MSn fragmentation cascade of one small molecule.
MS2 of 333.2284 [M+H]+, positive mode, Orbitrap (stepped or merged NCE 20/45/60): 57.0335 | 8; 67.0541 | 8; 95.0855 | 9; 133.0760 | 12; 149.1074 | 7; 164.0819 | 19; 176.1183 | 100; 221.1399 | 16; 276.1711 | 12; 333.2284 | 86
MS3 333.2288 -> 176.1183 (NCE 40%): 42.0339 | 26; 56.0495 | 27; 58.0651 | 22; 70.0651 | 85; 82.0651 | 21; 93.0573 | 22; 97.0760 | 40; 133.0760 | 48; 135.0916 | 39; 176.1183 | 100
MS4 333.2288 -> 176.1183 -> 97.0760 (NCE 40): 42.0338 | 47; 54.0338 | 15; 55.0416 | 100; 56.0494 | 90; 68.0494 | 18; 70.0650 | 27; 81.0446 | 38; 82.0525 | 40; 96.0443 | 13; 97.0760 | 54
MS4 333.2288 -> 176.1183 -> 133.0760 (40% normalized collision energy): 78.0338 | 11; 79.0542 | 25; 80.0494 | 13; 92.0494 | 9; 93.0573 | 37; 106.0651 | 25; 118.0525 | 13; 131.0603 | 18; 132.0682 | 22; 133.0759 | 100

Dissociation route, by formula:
C18H29N4O2+ -(C8H15NO2)-> C10H14N3+ -(C5H5N)-> C5H9N2+
C18H29N4O2+ -(C8H15NO2)-> C10H14N3+ -(C2H5N)-> C8H9N2+
{"formula": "C18H28N4O2", "smiles": "CN1CCN(c2cccc(C(=O)NCC3(C)CCCCO3)n2)CC1"}
